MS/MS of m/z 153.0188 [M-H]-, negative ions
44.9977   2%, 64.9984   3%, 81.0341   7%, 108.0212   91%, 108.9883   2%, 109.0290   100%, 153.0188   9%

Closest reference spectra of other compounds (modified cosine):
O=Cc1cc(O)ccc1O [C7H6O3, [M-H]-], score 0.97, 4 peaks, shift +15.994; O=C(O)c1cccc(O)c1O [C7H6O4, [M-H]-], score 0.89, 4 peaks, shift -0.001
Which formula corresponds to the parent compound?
C7H6O4
Major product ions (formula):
109.0290 C6H5O2-, 108.0212 C6H4O2-, 81.0341 C5H5O-
Losses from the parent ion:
CO2 (carbon dioxide) to 109.0290
What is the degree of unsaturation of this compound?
5
What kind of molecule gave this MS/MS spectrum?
Benzoic acids and derivatives
Assign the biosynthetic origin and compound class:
Shikimates and Phenylpropanoids > Phenolic acids (C6-C1)
List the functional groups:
carboxylic acid, phenol, benzene ring
SMILES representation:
O=C(O)c1cc(O)ccc1O
What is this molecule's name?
2,5-DIHYDROXYBENZOIC ACID
Known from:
Salvia officinalis, Vitis vinifera, Scrophularia frutescens, Salvia rosmarinus, among others
Which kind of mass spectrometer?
Orbitrap ID-X
Energy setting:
30% (normalized)
